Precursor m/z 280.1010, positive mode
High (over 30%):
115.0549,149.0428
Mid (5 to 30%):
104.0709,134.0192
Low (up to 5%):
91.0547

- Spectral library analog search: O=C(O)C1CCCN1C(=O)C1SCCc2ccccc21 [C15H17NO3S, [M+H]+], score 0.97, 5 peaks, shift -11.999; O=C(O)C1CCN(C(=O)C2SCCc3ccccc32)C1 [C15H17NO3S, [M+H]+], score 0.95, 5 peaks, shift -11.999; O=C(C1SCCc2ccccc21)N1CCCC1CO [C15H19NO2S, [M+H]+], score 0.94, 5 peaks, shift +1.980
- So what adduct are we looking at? [M+H]+
- Which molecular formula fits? C14H17NO3S
- Can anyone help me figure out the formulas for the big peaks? 149.0428 C9H9S+; 134.0192 C8H6S+; 115.0549 C9H7+; 104.0709 C4H10NO2+
- Structure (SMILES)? CC(C(=O)O)N(C)C(=O)C1SCCc2ccccc21
- Which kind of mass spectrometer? Bruker timsTOF Pro 2
- Which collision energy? stepped 20/40/60 eV
- CCS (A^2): 159.1
